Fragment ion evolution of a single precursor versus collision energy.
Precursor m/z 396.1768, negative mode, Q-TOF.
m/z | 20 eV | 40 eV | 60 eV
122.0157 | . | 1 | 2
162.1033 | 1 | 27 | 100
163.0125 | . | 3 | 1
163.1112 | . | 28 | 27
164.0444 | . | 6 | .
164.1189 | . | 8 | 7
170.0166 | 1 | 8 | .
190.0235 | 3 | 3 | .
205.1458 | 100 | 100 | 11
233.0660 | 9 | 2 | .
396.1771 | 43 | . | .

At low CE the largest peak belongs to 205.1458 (C11H17N4-); by high CE, 162.1033 (C9H12N3-) is largest.
1. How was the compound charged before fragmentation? [M-H]-
2. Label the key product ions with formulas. 205.1458 C11H17N4-; 162.1033 C9H12N3-
3. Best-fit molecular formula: C17H22F3N7O
4. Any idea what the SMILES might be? CC1c2nnc(C3CCCC3)n2CCN1C(=O)Nc1cnn(CC(F)(F)F)c1
